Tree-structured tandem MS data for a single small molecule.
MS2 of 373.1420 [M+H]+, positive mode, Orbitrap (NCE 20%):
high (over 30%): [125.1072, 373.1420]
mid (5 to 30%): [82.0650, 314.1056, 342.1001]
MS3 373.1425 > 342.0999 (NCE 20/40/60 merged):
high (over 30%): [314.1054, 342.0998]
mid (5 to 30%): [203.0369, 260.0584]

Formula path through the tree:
C19H22ClN4O2+ -(CH5N)-> C18H17ClN3O2+
Suggest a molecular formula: C19H21ClN4O2
In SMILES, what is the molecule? CNC(=O)C1CCN(C(=O)c2cc(C)nc(-c3ccc(Cl)cc3)n2)CC1
